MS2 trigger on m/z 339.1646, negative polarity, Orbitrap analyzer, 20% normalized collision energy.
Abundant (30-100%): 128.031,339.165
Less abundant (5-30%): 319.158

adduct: [M-H]-
formula: C16H22F2N4O2
fragments: 319.158 C16H20FN4O2-; 128.031 C6H4F2N-
rdbe: 7
groups: urea, benzene ring, piperidine, aryl fluoride
smiles: C1CC(CNC(=O)Nc2c(F)cccc2F)CCN1C(=O)N(C)C
